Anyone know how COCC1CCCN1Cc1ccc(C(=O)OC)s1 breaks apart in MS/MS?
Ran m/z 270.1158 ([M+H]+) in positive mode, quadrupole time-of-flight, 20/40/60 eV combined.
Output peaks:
(84.0031,0.06) "C4H4S+" / (97.0114,0.06) "C5H5S+" / (99.0272,0.06) "C5H7S+" / (111.9986,0.08) "C5H4OS+" / (114.0922,0.09) "C6H12NO+" / (127.0221,0.45) "C6H7OS+" / (155.0172,1.00) "C7H7O2S+" / (270.1164,0.15) "C13H20NO3S+"
